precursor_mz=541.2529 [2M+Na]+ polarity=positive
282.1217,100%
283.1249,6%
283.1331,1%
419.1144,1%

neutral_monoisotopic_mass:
259.1321
Which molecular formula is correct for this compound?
C14H17N3O2
Which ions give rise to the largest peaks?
282.1217 C14H17N3NaO2+
Instrument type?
Bruker timsTOF Pro 2
Energy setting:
stepped 20/40/60 eV
CCS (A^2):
229.0
